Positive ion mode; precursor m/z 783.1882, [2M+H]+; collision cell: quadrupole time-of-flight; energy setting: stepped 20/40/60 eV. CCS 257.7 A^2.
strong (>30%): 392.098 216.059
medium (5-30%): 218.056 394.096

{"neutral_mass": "391.0899", "formula": "C19H16ClF2N3O2", "smiles": "N#Cc1ccc(F)c(CNC(=O)N2CCOC(c3ccc(F)c(Cl)c3)C2)c1"}
